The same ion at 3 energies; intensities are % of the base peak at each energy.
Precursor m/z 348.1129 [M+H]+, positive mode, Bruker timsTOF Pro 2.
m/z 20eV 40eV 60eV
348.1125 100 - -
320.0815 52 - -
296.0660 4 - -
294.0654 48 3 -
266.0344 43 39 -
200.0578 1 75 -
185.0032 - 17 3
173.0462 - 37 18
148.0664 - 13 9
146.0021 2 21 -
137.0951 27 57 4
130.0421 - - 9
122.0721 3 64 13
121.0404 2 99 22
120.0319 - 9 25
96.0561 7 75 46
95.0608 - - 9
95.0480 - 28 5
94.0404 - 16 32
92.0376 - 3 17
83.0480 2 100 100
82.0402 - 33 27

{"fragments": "320.0815 C13H14N5O3S+, 294.0654 C11H12N5O3S+, 266.0344 C9H8N5O3S+, 185.0032 C6H5N2O3S+, 146.0021 C3H4N3O2S+, 122.0721 C6H8N3+, 121.0404 C6H5N2O+, 96.0561 C4H6N3+", "formula": "C15H17N5O3S", "smiles": "CCc1noc2ncc(S(=O)(=O)Nc3ccnn3CC3CC3)cc12"}
